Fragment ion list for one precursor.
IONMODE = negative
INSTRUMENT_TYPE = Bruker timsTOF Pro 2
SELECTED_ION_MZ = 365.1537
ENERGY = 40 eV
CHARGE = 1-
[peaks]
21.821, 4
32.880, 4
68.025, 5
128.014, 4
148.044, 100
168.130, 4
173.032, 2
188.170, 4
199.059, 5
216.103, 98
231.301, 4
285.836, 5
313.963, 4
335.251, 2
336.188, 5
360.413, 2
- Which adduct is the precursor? [M-H]-
- Anyone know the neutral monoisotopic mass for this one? 366.1613
- Fragment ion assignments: 216.103 C13H14NO2-; 148.044 C5H10NO2S-; 68.025 C4H4O-
- What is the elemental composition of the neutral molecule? C18H26N2O4S
- Deduced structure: O=C(Cc1cccc(O)c1)N1CCCC(S(=O)(=O)NC2CCCC2)C1
